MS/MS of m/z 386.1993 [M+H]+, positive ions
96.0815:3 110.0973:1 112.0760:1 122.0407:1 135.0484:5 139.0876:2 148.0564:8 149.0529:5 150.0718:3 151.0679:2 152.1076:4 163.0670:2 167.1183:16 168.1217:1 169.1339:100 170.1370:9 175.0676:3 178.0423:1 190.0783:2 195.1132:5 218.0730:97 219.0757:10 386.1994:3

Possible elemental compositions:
C14H32ClN5O3S (+1.5 ppm), C20H24FN5O2 (+1.6 ppm), C19H29ClFN3O2 (-3.1 ppm), C15H30F2N3O4P (-5.6 ppm), C15H31NO10 (-7.2 ppm); 57 CHNOPSFCl formulas within 10 ppm
Which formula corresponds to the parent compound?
C20H24FN5O2
Assign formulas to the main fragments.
218.0730 C11H9FN3O+; 169.1339 C9H17N2O+; 167.1183 C9H15N2O+
Candidate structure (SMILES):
Cc1cc(NC(=O)N2CCC3(CCN(C)C3=O)CC2)nn1-c1cccc(F)c1
Instrument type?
Bruker timsTOF Pro 2
Energy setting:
20/40/60 eV combined
Collision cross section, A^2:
198.5
